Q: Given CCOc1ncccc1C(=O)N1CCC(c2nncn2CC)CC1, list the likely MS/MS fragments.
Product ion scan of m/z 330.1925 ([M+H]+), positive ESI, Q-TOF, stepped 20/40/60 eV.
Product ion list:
S (>30%)	122.0240 [C6H4NO2+], 150.0554 [C8H8NO2+], 181.1452 [C9H17N4+], 209.1764, 330.1928 [C17H24N5O2+]
M (5-30%)	94.0290 [C5H4NO+], 302.1606 [C15H20N5O2+]
W (<5%)	82.0652 [C5H8N+]
CCS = 174.8
